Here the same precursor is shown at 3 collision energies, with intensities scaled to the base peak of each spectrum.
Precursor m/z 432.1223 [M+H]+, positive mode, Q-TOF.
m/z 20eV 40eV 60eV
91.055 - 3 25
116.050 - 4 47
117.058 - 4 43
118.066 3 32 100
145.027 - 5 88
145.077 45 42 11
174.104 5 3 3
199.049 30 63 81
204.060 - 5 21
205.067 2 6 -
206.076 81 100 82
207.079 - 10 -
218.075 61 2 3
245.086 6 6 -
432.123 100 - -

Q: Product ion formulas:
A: 218.075 C11H12N3S+; 206.076 C10H12N3S+; 204.060 C10H10N3S+; 145.027 C7H4F3+; 91.055 C7H7+
Q: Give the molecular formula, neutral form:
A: C19H16F3N7S
Q: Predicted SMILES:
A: C(F)(F)(F)c1ccc(-n2nnnc2CSc2nnc(-c3ccccc3C)n2C)cc1
